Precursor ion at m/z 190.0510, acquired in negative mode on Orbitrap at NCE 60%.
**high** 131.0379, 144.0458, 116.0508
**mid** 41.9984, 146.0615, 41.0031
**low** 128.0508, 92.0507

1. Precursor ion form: [M-H]-
2. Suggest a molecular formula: C10H9NO3
3. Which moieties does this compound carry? carboxylic acid; lactam; benzene ring
4. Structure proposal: O=C(O)CC1C(=O)Nc2ccccc21
5. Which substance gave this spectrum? Oxindole-3-acetic acid
